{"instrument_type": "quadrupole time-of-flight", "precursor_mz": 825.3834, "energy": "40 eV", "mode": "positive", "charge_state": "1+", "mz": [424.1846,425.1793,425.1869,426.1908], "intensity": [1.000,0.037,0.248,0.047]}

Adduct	[2M+Na]+
Formula	C21H27N3O5
Smiles	COC1(c2nc(C3CCOCC3)no2)CCN(C(=O)c2cc(C)ccc2O)CC1
